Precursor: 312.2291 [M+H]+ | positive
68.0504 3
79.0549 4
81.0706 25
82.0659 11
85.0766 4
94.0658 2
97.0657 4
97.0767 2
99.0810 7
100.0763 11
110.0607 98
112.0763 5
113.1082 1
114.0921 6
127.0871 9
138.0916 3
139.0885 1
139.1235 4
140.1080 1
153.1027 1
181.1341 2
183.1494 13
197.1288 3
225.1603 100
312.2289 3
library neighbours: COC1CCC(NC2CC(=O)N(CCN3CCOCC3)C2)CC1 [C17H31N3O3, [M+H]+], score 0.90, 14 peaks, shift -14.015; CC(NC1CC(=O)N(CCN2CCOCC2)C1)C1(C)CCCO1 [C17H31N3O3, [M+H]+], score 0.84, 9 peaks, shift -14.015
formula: C16H29N3O3
fragments: 225.1603 C12H21N2O2+, 183.1494 C10H19N2O+, 127.0871 C6H11N2O+, 110.0607 C6H8NO+, 100.0763 C5H10NO+, 99.0810 C6H11O+, 82.0659 C5H8N+, 81.0706 C6H9+
diagnostic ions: 100.0763 = methylene-morpholinium
smiles: O=C1CC(NC2CCCOCC2)CN1CCN1CCOCC1
instrument: Bruker timsTOF Pro 2
collision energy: 40 eV
ccs: 178.0
